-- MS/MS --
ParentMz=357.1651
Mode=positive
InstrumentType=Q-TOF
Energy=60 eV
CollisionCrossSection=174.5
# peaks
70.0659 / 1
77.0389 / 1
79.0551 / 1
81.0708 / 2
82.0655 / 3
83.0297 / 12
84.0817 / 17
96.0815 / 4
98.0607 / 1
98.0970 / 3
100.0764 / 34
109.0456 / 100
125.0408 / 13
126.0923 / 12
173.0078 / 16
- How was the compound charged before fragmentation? [M+H]+
- Neutral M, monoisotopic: 356.1570
- Precursor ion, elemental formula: C17H26FN2O3S+
- Propose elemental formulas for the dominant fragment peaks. 109.0456 C7H6F+; 100.0764 C5H10NO+; 84.0817 C5H10N+
- Which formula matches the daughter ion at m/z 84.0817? C5H10N+
- What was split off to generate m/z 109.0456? C10H20N2O3S
- Which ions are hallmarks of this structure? 109.0456 = fluorobenzyl, 100.0764 = methylene-morpholinium, 84.0817 = tetrahydropyridinium (piperidine type)
- Empirical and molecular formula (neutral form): C17H25FN2O3S
- What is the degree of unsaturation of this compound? 6
- Groups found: tertiary amine, sulfonamide, benzene ring, piperidine, morpholine, aryl fluoride
- Structure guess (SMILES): Cc1cccc(S(=O)(=O)N2CCCCC2CN2CCOCC2)c1F
